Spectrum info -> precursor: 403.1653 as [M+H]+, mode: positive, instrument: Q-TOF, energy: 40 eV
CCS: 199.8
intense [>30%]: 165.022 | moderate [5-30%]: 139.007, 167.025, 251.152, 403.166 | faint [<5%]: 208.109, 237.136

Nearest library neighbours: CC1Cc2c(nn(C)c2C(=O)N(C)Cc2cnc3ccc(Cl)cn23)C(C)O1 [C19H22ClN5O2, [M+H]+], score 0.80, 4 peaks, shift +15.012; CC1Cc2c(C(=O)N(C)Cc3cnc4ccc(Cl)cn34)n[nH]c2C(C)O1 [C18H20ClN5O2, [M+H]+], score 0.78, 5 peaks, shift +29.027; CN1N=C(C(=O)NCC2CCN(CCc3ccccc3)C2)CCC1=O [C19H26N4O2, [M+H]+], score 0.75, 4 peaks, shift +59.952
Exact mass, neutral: 402.1571
Molecular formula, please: C19H23ClN6O2
Functional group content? amide; methoxy; tertiary amine; pyridine; piperidine; imidazole; pyrazole
In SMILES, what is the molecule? COCC(=O)Nc1c[nH]nc1C1CCCN(Cc2cn3cc(Cl)ccc3n2)C1
